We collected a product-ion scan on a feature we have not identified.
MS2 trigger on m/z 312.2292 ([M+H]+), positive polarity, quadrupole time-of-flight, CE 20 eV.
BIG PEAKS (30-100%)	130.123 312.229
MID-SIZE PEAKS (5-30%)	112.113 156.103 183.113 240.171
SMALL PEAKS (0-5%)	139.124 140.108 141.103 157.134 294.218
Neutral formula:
C16H29N3O3
Give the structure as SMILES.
CC(=O)N1CCC(CNC(=O)N2CC(C)OC(C)(C)C2)CC1
